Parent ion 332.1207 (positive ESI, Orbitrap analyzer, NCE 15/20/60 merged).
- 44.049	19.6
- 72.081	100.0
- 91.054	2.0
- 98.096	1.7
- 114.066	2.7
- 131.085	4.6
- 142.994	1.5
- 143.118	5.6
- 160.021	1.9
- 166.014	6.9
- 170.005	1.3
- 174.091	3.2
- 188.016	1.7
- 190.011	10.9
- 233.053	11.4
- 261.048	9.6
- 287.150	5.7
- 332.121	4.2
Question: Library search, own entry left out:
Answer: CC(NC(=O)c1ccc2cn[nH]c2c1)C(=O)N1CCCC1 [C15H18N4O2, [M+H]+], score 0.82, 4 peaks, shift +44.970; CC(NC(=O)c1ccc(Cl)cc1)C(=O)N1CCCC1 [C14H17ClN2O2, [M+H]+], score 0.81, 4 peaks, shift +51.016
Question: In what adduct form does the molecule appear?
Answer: [M+H]+
Question: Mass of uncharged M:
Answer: 331.1144
Question: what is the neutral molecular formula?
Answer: C14H16F3N3O3
Question: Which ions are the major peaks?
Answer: 261.048 C10H8F3N2O3+; 233.053 C9H8F3N2O2+; 190.011 C7H3F3NO2+; 143.118 C7H15N2O+; 72.081 C4H10N+; 44.049 C2H6N+
Question: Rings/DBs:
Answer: 7
Question: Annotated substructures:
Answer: amide; pyridine; pyrrolidine; trifluoromethyl
Question: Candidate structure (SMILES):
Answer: CC(NC(=O)c1c[nH]c(=O)c(C(F)(F)F)c1)C(=O)N1CCCC1
